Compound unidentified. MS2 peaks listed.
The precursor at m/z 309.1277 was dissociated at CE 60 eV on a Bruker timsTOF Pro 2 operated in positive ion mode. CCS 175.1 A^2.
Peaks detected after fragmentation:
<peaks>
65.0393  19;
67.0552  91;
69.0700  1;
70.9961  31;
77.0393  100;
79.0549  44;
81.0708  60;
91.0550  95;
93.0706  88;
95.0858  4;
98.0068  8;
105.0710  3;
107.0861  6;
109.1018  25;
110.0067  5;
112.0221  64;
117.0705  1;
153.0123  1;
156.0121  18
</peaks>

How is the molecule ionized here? [M+H]+
From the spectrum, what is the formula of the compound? C15H20N2O3S
Structure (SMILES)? CC1CC2CC2CC1C(=O)NCc1nc(CC(=O)O)cs1
